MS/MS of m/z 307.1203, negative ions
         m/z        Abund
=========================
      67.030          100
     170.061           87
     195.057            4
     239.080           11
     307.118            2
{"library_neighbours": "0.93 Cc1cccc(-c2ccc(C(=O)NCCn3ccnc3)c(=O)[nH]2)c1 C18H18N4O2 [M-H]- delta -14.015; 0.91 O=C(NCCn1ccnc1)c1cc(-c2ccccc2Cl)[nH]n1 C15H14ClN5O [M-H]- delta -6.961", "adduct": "[M-H]-", "candidate_formulas": "C17H16N4O2 (+0.8 ppm), C14H25FO2S2 (-1.4 ppm), C15H15F3N4 (+8.7 ppm), C17H21FO2S (+9.6 ppm); 35 CHNOPSFCl formulas within 10 ppm", "formula": "C17H16N4O2", "fragments": "239.080 C14H11N2O2-; 170.061 C11H8NO-; 67.030 C3H3N2-", "smiles": "c1cccc(-c2ccc(C(=O)NCCn3ccnc3)c(=O)[nH]2)c1", "name": "N-[2-(1H-imidazol-1-yl)ethyl]-2-oxo-6-phenyl-1,2-dihydropyridine-3-carboxamide", "instrument": "Bruker timsTOF Pro 2", "collision_energy": "40 eV", "ccs": "179.8"}
